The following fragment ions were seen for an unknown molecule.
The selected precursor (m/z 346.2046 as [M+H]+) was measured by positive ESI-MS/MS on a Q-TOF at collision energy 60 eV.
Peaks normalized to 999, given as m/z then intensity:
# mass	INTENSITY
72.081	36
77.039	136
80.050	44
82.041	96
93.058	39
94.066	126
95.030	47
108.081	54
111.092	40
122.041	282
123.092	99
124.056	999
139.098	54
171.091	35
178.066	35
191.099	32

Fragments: 124.056 C7H7FN+; 122.041 C7H5FN+; 77.039 C6H5+
Diagnostic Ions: 77.039 = phenyl
Formula: C18H24FN5O
Rdbe: 9
Name: 3-{[(1-tert-butyl-1H-1,2,3-triazol-4-yl)methyl](methyl)amino}-1-(2-fluorophenyl)pyrrolidin-2-one
Smiles: CN(Cc1cn(C(C)(C)C)nn1)C1CCN(c2ccccc2F)C1=O
